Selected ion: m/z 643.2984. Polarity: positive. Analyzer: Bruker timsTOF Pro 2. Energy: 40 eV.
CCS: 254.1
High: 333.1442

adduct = [2M+Na]+
formula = C16H18N6O
rdbe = 11
